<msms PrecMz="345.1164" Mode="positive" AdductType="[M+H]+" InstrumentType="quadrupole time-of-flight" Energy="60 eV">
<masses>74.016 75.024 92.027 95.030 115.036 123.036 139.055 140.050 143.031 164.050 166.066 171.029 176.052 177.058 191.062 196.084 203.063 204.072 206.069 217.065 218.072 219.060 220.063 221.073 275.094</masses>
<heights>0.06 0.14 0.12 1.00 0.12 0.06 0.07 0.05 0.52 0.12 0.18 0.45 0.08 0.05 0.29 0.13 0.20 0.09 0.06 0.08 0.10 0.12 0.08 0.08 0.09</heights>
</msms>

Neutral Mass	344.1085
Precursor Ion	C17H15F2N4O2+
Fragments	164.050 C12H6N+, 143.031 C7H5F2O+, 115.036 C6H5F2+
Formula	C17H14F2N4O2
Rdbe	12
Groups	amide; benzene ring
Smiles	Cn1cnc(-c2cccc(NC(=O)c3cccc(OC(F)F)c3)c2)n1
